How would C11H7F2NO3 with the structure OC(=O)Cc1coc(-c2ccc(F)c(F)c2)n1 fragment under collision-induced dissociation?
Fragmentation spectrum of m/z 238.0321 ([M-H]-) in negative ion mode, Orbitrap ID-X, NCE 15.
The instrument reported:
44.9977 [39] (CHO2-); 55.0184 [215]
113.0203 [54] (C6H3F2-); 138.0154 [253]
146.0404 [41] (C9H5FN-); 153.0151 [21]
194.0413 [999] (C10H6F2NO-); 238.0311 [282] (C11H6F2NO3-)
